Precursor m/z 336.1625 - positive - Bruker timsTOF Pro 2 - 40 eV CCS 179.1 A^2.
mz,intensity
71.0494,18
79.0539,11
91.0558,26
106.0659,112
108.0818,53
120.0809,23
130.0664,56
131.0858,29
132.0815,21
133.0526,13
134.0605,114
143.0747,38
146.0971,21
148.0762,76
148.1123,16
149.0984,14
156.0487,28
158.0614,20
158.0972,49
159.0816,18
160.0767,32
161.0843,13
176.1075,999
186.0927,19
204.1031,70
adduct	[M+H]+
formula	C18H25NO3S
groups	amide, benzene ring
smiles	O=C(Nc1cccc(CS(=O)C2CCCCC2)c1)C1CCCO1
